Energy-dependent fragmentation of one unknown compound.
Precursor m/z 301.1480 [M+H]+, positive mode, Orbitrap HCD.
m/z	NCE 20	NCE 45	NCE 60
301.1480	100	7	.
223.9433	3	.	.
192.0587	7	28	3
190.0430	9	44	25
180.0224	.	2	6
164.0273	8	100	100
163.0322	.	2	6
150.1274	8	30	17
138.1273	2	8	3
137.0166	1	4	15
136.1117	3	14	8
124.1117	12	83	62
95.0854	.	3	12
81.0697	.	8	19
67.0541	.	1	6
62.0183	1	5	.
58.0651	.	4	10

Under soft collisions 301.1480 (C16H21N4S+) leads; under hard collisions 164.0273 (C7H6N3S+) leads.
FORMULA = C16H20N4S
SMILES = c1cc2sc(N3CC(N4CC5CCCC5C4)C3)nc2cn1
